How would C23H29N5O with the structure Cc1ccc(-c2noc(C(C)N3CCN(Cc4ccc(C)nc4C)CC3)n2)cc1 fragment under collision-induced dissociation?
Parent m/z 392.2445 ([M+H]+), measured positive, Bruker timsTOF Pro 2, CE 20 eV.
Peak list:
strong (>30%): 392.2455 [C23H30N5O+] 232.1820 [C14H22N3+]
medium (5-30%): 122.0972 [C8H12N+] 120.0815 [C8H10N+] 113.1079 [C6H13N2+]
weak (<5%): 273.1720 [C15H21N4O+]
CCS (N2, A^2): 204.9
